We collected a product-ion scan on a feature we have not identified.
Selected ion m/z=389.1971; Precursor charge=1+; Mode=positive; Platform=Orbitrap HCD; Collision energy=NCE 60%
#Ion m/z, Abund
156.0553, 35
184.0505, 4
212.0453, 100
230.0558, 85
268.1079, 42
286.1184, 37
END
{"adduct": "[M+H]+", "formula": "C23H24N4O2", "smiles": "c1ccc2c(c1)n1nc(C(=O)N(CC)c3ccccc3)cc1c(=O)n2CC(C)C", "name": "N-ETHYL-5-(2-METHYLPROPYL)-4-OXO-N-PHENYL-4H,5H-PYRAZOLO[1,5-A]QUINOXALINE-2-CARBOXAMIDE"}
